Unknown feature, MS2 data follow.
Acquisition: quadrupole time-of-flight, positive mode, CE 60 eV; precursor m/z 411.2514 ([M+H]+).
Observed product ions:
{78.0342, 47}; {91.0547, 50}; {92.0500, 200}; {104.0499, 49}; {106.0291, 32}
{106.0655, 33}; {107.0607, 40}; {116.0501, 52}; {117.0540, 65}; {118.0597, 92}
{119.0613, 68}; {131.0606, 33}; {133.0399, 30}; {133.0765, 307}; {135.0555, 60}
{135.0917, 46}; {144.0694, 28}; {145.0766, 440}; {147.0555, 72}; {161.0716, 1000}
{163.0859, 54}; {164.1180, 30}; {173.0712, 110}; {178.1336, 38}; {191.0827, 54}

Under [M+H]+, neutral M equals 411.2514 - 1.0073 = 410.2441 Da.
My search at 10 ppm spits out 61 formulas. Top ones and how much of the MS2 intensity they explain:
C19H31FN6O3 -0.1 ppm, 100%
C22H30N6O2 +2.7 ppm, 100%
C17H31ClN10 +4.8 ppm, 95%
C19H34N6O2S -5.5 ppm, 100%
Rather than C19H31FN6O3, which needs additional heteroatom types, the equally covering C22H30N6O2 is selected (+2.7 ppm, RDBE 11).
Annotated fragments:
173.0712 C10H9N2O+, loss of C12H22N4O
161.0716 C9H9N2O+, loss of C13H22N4O
147.0555 C8H7N2O+, loss of C14H24N4O
145.0766 C9H9N2+, loss of C13H22N4O2
133.0765 C8H9N2+, loss of C14H22N4O2
Substructures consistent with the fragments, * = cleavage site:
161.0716 *c1cccnc1N1CCOCC1
133.0765 *c1cc(C)nc(C(C)C)n1
Pretty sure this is Cc1cc(N2CCN(C(=O)c3cccnc3N3CCOCC3)CC2)nc(C(C)C)n1 - formula checks out as C22H30N6O2.
